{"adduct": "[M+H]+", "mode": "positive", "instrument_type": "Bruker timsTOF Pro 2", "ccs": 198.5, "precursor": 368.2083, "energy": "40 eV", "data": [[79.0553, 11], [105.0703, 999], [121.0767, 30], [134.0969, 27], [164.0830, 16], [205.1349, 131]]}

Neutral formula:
C20H25N5O2
In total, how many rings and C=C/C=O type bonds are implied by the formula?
11
Structure, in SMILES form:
Cc1ccc(CN2CCC(NC(=O)NC3CCc4[nH]ncc4C3)C2=O)cc1
State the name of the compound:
3-{1-[(4-methylphenyl)methyl]-2-oxopyrrolidin-3-yl}-1-(4,5,6,7-tetrahydro-1H-indazol-5-yl)urea
